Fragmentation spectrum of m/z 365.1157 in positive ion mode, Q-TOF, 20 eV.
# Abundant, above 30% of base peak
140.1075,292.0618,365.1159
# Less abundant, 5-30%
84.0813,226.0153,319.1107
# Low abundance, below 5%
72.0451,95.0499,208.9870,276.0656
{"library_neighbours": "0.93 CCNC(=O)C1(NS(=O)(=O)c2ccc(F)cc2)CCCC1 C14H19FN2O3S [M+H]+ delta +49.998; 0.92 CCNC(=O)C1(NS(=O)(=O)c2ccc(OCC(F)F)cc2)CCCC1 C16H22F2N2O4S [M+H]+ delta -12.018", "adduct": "[M+H]+", "formula": "C15H19F3N2O3S", "fragments": "292.0618 C12H13F3NO2S+, 140.1075 C8H14NO+, 84.0813 C5H10N+", "smiles": "CCNC(=O)C1(NS(=O)(=O)c2ccc(C(F)(F)F)cc2)CCCC1"}
